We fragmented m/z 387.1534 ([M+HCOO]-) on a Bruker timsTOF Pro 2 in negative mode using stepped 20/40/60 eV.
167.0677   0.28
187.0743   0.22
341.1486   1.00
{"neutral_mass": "342.1555", "formula": "C17H21F3N2O2", "neutral_losses": "CH2O2 (formic acid from the adduct) to 341.1486", "smiles": "CC(C)(CNC(=O)C1CCNC(=O)C1)c1ccc(C(F)(F)F)cc1"}
